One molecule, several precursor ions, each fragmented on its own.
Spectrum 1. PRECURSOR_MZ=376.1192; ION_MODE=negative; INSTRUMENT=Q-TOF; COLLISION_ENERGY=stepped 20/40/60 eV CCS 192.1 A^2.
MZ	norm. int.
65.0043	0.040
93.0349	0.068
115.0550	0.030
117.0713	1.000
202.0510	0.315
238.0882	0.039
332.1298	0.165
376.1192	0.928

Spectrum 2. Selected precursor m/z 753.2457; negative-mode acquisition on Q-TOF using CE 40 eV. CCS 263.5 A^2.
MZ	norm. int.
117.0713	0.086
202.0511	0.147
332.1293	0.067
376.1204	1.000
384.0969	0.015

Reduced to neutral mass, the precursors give 377.1265 from 376.1192 as [M-H]-, 377.1265 from 753.2457 as [2M-H]-.
Question: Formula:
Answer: C22H19NO5
Question: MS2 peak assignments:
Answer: from the [M-H]- precursor, 332.1298 C21H18NO3-; 202.0510 C11H8NO3-; 117.0713 C9H9-; 93.0349 C6H5O-; 65.0043 C4HO-
Question: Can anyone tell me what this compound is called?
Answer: (3S,4R)-1-(5-phenoxyfuran-2-carbonyl)-4-phenylpyrrolidine-3-carboxylic acid
Question: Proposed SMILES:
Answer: O=C(O)C1CN(C(=O)c2ccc(Oc3ccccc3)o2)CC1c1ccccc1
